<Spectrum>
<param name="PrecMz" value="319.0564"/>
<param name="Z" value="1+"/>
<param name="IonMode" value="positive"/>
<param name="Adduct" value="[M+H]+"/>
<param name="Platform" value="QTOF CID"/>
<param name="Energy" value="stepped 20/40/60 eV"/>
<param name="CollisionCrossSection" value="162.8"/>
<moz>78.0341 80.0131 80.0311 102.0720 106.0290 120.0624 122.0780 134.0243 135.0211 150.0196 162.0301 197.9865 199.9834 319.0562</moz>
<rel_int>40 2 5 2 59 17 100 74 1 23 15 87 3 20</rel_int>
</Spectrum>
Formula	C12H12F2N2O4S
Rdbe	7
Groups	sulfonamide; benzene ring; pyrrolidine
Smiles	O=c1[nH]c2ccc(S(=O)(=O)N3CCCC3C(F)F)cc2o1
